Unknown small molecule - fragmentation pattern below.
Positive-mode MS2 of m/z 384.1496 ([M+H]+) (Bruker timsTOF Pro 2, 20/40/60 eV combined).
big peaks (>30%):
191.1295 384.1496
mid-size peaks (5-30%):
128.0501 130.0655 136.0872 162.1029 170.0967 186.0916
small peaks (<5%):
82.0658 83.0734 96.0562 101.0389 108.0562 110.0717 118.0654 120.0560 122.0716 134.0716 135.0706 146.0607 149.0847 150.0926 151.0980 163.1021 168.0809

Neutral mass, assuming [M+H]+: 384.1496 - 1.0073 = 383.1423 Da.
Filtering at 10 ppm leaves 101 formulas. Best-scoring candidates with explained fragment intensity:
C16H22FN5O3S -1.1 ppm, 100%
C19H21N5O2S +1.9 ppm, 100%
C17H26N3O3PS -2.4 ppm, 100%
Equal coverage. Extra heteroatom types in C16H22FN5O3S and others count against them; C19H21N5O2S stands (+1.9 ppm, RDBE 12).
What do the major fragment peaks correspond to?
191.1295 C10H15N4+, loss of C9H7NO2S
162.1029 C9H12N3+, loss of C10H10N2O2S
151.0980 C7H11N4+, loss of C12H11NO2S
136.0872 C7H10N3+, loss of C12H12N2O2S
130.0655 C9H8N+, loss of C10H14N4O2S
128.0501 C9H6N+, loss of C10H16N4O2S
122.0716 C6H8N3+, loss of C13H14N2O2S
110.0717 C5H8N3+, loss of C14H14N2O2S
Observed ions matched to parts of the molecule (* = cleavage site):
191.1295 *N1CCCC(c2nncn2C2CC2)C1
151.0980 *N1CCCC(c2nncn2*)C1
130.0655 *c1cnc2ccccc2c1
128.0501 *c1cnc2ccccc2c1
Confirmed: n1cn(C2CC2)c(C2CCCN(S(=O)(=O)c3cnc4ccccc4c3)C2)n1 (C19H21N5O2S).
